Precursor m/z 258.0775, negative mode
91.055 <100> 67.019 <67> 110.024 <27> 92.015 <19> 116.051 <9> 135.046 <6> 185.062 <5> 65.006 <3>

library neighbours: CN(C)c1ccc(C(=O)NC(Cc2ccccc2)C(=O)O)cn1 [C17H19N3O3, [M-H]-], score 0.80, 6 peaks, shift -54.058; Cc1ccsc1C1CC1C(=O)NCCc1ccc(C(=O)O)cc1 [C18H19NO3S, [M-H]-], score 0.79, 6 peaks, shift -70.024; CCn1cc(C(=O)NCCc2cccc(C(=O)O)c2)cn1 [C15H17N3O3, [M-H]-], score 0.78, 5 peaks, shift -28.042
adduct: [M-H]-
candidate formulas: C14H13NO4 (+1.2 ppm), C7H10F5N5 (-3.3 ppm), C7H18FN3O2S2 (+9.0 ppm); 22 CHNOPSFCl formulas within 10 ppm
formula: C14H13NO4
name: 4-{2-[(furan-3-yl)formamido]ethyl}benzoic acid
smiles: O=C(O)c1ccc(CCNC(=O)c2ccoc2)cc1
instrument: Bruker timsTOF Pro 2
collision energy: 40 eV
ccs: 167.6
